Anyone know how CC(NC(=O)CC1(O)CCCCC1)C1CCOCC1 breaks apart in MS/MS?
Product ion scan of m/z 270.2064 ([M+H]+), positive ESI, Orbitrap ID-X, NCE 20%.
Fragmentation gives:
95.0852 8
97.1009 11
113.0958 20
130.1223 21
140.1067 3
156.1015 8
252.1957 100
270.2065 3
